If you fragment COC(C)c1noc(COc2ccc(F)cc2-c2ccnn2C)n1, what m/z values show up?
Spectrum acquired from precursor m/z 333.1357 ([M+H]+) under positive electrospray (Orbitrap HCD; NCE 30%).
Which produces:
(59.0489,81) [C3H7O+] (69.0332,10) (130.0286,2) (164.0506,4) (178.0661,4) (187.0863,3) [C11H11N2O+] (192.0695,3) [C10H9FN2O+] (205.0772,100) [C11H10FN2O+] (233.0719,3) [C12H10FN2O2+] (275.0932,3)
